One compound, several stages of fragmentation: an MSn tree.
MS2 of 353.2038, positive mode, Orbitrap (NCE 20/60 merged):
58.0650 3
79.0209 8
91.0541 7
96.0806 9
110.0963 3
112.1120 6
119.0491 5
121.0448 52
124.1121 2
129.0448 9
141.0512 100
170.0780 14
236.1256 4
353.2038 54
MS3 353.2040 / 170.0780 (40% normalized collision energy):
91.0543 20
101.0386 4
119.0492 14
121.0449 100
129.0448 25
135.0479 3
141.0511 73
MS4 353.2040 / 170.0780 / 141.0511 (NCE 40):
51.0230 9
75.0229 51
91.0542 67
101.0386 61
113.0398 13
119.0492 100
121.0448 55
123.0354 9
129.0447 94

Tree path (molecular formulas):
C19H27F2N2O2+, minus C10H17NO2 gives C9H10F2N+, minus CH3N gives C8H7F2+
Adduct	[M+H]+
Formula	C19H26F2N2O2
Smiles	CCN1CC2(CCN(CCc3cc(F)ccc3F)CC2)OC(C)C1=O
